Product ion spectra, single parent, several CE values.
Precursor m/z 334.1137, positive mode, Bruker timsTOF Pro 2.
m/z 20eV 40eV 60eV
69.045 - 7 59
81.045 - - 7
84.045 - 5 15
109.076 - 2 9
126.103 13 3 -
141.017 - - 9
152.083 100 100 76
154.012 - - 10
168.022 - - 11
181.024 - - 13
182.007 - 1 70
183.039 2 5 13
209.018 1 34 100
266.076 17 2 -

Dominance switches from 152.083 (C7H10N3O+) to 209.018 (C9H6FN2OS+) across the collision energy range.
1. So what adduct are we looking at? [M+H]+
2. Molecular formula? C15H16FN5OS
3. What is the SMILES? Cc1cc2sc(NC(=O)NCCCn3ccnc3)nc2cc1F
